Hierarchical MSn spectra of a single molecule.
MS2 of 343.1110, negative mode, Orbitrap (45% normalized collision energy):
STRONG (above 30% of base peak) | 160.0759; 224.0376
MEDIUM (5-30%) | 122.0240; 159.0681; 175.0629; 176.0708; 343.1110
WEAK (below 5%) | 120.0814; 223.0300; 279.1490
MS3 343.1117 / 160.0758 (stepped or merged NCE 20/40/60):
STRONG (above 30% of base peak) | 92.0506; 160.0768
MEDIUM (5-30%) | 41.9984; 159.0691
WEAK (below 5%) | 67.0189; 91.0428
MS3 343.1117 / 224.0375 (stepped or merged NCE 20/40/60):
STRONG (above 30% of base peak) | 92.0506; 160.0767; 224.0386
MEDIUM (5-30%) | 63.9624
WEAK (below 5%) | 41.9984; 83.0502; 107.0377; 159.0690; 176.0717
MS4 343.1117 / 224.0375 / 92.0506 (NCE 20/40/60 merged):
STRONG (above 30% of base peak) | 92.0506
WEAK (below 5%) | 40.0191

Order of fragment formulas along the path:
C18H19N2O3S-, minus C8H9NO2S gives C10H10NO-
C18H19N2O3S-, minus C8H9N gives C10H10NO3S-, minus C4H4O3S gives C6H6N-
What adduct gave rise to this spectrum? [M-H]-. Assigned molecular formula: C18H20N2O3S. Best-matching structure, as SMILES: Cc1cccc(C)c1NS(=O)(=O)c1ccc(NC(=O)C2CC2)cc1.
